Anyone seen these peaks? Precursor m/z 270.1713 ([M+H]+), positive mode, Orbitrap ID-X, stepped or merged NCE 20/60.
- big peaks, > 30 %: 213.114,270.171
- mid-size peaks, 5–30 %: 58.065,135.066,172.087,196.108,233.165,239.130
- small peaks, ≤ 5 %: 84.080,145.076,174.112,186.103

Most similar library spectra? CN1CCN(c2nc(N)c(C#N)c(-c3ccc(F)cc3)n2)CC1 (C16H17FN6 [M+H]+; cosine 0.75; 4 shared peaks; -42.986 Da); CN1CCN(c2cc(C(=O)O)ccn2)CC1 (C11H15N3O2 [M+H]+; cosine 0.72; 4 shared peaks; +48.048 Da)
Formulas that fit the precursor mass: C15H19N5 (-0.1 ppm), C11H24FNO5 (+0.6 ppm), C7H23N7O2S (+2.3 ppm), C14H23NO4 (+4.9 ppm); 5 CHNOPSFCl formulas within 5 ppm
Write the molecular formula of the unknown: C15H19N5
Can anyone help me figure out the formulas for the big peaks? 239.130 C14H15N4+, 213.114 C12H13N4+, 172.087 C10H10N3+, 135.066 C6H7N4+, 58.065 C3H8N+
Which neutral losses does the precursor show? CH5N (methylamine) to 239.130
Can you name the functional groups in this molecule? tertiary amine, benzene ring, piperazine, pyrimidine
Can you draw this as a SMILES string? CN1CCN(c2cc(-c3ccccc3)nc(N)n2)CC1
